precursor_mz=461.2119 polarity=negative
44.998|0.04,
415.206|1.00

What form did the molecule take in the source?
[M+HCOO]-
Candidate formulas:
C17H31F3N2O6 (+0.7 ppm), C23H32N2O3S (+0.8 ppm), C17H38Cl2N4OS (-1.5 ppm); 52 CHNOPSFCl formulas within 5 ppm
Molecular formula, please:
C23H32N2O3S
Can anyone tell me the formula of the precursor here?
C24H33N2O5S-
Assigned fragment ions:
415.206 C23H31N2O3S-
Structure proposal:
c1(S(=O)(=O)NC(C)(C)C)ccc(CCC(=O)Nc2c(CC)cccc2CC)cc1
MS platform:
Orbitrap ID-X
Which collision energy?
NCE 20%
